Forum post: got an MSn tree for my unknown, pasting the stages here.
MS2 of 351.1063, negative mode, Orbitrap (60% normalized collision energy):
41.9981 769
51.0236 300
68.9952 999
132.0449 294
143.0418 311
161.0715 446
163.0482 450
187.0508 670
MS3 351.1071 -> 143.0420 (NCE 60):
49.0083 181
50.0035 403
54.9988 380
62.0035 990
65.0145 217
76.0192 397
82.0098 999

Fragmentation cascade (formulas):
C16H14F3N4O2- -(C10H9FN2O2)-> C6H5F2N2-
Ion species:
[M-H]-
Which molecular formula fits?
C16H15F3N4O2
Identify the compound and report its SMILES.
Cc1nn(CC(F)(F)F)cc1C(=O)Nc1ccc2c(c1)C(=O)NCC2
